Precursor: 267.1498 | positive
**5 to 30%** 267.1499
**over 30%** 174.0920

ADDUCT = [M+H]+
FORMULA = C17H18N2O
SMILES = CCc1cc(OCC2(CC#N)CC2)c2ccccc2n1
INSTRUMENT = Bruker timsTOF Pro 2
COLLISION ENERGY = 20 eV
CCS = 165.4
